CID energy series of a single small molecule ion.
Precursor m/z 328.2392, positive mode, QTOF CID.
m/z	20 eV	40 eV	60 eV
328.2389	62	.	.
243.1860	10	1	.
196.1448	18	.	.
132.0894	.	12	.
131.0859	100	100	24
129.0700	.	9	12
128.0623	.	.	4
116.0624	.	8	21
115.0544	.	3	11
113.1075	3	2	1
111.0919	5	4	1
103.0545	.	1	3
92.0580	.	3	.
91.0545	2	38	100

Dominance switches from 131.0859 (C10H11+) to 91.0545 (C7H7+) across the collision energy range.
{"adduct": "[M+H]+", "fragments": "196.1448 C10H18N3O+; 131.0859 C10H11+; 129.0700 C10H9+; 116.0624 C9H8+; 115.0544 C9H7+; 91.0545 C7H7+", "formula": "C20H29N3O", "smiles": "N1(C(C)C(=O)NC2CC2)CCN(CC(C)=Cc2ccccc2)CC1", "name": "N-cyclopropyl-2-[4-(2-methyl-3-phenylprop-2-en-1-yl)piperazin-1-yl]propanamide"}
